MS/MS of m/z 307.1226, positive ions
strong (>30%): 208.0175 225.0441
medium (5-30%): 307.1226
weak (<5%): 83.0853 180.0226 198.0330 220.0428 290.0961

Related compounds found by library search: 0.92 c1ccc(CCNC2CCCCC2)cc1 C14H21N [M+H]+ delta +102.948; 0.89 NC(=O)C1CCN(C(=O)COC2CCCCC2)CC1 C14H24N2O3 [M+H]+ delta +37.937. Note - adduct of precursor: [M+H]+. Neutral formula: C14H18N4O2S. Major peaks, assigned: 290.0961 C14H16N3O2S+; 225.0441 C8H9N4O2S+; 208.0175 C8H6N3O2S+; 180.0226 C7H6N3OS+. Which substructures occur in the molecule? amide, thioether, furan. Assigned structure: NC(=O)CSc1nnc(-c2ccco2)n1C1CCCCC1. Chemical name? 2-{[4-cyclohexyl-5-(2-furyl)-4H-1,2,4-triazol-3-yl]sulfanyl}acetamide. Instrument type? Orbitrap ID-X. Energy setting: NCE 20%.
